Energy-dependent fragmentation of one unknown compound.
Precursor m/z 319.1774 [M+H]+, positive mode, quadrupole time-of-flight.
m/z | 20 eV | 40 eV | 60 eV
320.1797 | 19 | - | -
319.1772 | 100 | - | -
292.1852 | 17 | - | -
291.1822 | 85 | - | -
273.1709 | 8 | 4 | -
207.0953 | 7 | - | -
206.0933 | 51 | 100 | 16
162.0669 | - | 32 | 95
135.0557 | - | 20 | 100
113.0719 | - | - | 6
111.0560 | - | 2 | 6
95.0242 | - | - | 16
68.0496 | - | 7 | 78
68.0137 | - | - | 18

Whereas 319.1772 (C16H23N4O3+) is the most intense fragment under gentle conditions, 135.0557 (C7H7N2O+) prevails under harsh ones.
FRAGMENTS	291.1822 C15H23N4O2+; 206.0933 C10H12N3O2+; 162.0669 C8H8N3O+; 135.0557 C7H7N2O+; 95.0242 C4H3N2O+; 68.0496 C4H6N+; 68.0137 C3H2NO+
FORMULA	C16H22N4O3
SMILES	CC(C)CC1C(=O)NCCN1C(=O)c1cc(=O)[nH]c(C2CC2)n1
